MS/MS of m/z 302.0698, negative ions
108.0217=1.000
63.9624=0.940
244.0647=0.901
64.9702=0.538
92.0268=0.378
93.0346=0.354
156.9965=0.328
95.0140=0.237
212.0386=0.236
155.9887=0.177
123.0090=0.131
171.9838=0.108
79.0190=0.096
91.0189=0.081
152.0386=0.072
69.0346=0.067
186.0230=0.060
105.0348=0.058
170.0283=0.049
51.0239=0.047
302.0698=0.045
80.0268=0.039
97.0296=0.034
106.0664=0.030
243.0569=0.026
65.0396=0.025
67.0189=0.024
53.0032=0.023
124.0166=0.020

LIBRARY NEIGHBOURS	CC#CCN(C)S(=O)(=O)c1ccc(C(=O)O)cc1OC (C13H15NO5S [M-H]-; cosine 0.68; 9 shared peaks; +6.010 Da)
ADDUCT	[M-H]-
NEUTRAL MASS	303.0777
FORMULA	C12H17NO6S
PRECURSOR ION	C12H16NO6S-
FRAGMENTS	244.0647 C10H14NO4S-; 108.0217 C6H4O2-; 63.9624 O2S-
SMILES	c1cc(S(=O)(=O)N(C)CCOC)c(OC)cc1C(=O)O
INSTRUMENT	Orbitrap ID-X, MSn scans merged into one pseudo-MS2
COLLISION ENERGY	merged NCE 20/30/40/60
